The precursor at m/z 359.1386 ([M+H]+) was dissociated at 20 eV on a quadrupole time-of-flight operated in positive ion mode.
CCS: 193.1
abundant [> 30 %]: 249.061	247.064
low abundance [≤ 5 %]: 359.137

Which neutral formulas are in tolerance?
C17H19ClN6O (+1.2 ppm), C20H23O4P (-5.8 ppm), C12H19FN8O2S (-6.3 ppm); 92 CHNOPSFCl formulas within 10 ppm
Formula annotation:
C17H19ClN6O
Which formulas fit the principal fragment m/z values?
247.064 C13H12ClN2O+
Functional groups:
amide, benzene ring, pyrazole, aryl chloride
Which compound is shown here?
1-(4-chlorophenyl)-N-[(1-methyl-1H-1,2,3-triazol-4-yl)methyl]-5-(propan-2-yl)-1H-pyrazole-4-carboxamide
Structure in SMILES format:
CC(C)c1c(C(=O)NCc2cn(C)nn2)cnn1-c1ccc(Cl)cc1
